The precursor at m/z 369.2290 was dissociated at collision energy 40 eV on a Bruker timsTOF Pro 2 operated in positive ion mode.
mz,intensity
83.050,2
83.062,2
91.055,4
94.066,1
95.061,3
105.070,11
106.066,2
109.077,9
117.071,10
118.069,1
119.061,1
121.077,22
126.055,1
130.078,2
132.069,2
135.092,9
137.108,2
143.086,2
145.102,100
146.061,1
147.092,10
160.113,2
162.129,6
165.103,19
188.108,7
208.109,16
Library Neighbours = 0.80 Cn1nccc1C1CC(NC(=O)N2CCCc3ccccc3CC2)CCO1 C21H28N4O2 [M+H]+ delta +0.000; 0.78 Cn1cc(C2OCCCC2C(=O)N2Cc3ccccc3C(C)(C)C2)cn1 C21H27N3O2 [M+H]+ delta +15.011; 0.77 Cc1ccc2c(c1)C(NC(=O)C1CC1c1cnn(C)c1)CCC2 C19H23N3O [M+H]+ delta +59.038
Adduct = [M+H]+
Formula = C21H28N4O2
Fragments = 208.109 C10H14N3O2+, 165.103 C9H13N2O+, 145.102 C11H13+, 121.077 C7H9N2+, 105.070 C8H9+
Smiles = CCC1Cc2ccccc2CN1C(=O)NC1CCOC(c2ccnn2C)C1
